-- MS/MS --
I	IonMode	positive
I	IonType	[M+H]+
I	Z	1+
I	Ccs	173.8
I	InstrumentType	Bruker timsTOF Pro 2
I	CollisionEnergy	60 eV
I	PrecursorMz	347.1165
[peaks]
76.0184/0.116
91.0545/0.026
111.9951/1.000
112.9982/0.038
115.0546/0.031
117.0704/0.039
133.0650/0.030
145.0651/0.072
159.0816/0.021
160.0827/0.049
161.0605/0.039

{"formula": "C18H19ClN2O3", "smiles": "COc1cc2c(cc1OC)CCN(C(=O)c1ccc(Cl)cn1)CC2"}
